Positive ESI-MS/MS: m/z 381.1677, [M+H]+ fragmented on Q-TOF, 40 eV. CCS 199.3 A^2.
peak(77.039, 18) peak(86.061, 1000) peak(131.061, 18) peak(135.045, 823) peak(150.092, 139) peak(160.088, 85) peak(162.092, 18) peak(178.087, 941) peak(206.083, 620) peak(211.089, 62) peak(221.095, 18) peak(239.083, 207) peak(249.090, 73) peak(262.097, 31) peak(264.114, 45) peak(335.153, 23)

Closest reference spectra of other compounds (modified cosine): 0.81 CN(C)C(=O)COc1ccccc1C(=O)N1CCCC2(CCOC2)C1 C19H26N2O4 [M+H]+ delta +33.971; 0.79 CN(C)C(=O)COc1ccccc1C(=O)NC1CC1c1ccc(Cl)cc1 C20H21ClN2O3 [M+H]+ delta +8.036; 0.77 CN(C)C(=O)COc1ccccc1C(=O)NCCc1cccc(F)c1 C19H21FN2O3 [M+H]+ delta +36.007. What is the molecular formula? C19H20N6O3. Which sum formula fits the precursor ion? C19H21N6O3+. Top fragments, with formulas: 206.083 C11H12NO3+, 178.087 C10H12NO2+, 150.092 C9H12NO+, 135.045 C8H7O2+, 86.061 C4H8NO+. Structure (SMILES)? Cc1nnnn1-c1cccc(NC(=O)c2ccccc2OCC(=O)N(C)C)c1.
